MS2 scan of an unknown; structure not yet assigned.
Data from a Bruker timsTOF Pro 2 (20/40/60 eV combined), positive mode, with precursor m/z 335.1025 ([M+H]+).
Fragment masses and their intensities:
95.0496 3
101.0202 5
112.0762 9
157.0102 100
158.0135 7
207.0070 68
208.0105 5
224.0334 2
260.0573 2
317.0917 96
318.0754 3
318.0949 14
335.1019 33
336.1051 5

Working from [M+H]+: M = 335.1025 - 1.0073 = 334.0952 Da.
For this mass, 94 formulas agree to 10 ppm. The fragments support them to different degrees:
C9H12F2N8O4 +0.8 ppm, 91%
C7H14F4N8OS +1.4 ppm, 93%
C13H15N6O3P +2.7 ppm, 91%
C14H14F4N2O3 +3.5 ppm, 94%
Fragment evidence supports C14H14F4N2O3 and C7H14F4N8OS equally; accepted formula C14H14F4N2O3 at +3.5 ppm with RDBE 7.
Interpreting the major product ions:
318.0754 C14H12F4NO3+, loss of ammonia (H3N)
317.0917 C14H13F4N2O2+, loss of water (H2O)
207.0070 C8H3F4O2+, loss of C6H12N2O
112.0762 C6H10NO+, loss of C8H5F4NO2
101.0202 C5H3F2+, loss of C9H12F2N2O3
Confirmed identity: 4-(difluoromethoxy)-2,6-difluoro-N-{[(2R)-6-oxopiperidin-2-yl]methyl}benzamide, C14H14F4N2O3, O=C1CCCC(CNC(=O)c2c(F)cc(OC(F)F)cc2F)N1
Alternative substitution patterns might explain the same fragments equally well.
